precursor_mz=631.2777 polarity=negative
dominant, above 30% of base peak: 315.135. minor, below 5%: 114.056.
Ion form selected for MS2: [2M-H]-
Neutral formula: C17H20N2O4
Q: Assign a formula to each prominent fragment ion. 315.135 C17H19N2O4-
Which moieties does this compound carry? carboxylic acid; amide; lactam; benzene ring; pyrrolidine
Predicted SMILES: Cc1ccc(N2CCC(C(=O)N3CCC(C(=O)O)C3)C2=O)cc1
Instrument: Bruker timsTOF Pro 2
Collision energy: 20 eV
Collision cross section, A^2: 247.0
